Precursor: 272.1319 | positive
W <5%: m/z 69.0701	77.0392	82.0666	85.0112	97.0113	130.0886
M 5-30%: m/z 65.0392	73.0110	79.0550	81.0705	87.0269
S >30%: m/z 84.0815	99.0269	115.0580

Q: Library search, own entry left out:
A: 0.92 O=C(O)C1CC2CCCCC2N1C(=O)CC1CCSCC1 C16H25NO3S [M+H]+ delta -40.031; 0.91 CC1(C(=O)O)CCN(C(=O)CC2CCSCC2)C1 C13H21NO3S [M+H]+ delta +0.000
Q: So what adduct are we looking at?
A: [M+H]+
Q: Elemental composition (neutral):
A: C13H21NO3S
Q: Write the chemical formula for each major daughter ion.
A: 115.0580 C6H11S+; 99.0269 C5H7S+; 87.0269 C4H7S+; 84.0815 C5H10N+; 81.0705 C6H9+; 79.0550 C6H7+; 73.0110 C3H5S+; 65.0392 C5H5+
Q: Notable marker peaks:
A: 84.0815 = tetrahydropyridinium (piperidine type)
Q: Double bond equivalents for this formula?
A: 4
Q: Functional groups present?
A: carboxylic acid; amide; thioether; piperidine
Q: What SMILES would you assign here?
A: O=C(O)C1CCCCN1C(=O)CC1CCSCC1
Q: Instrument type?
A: Bruker timsTOF Pro 2
Q: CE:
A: 60 eV
Q: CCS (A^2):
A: 161.2
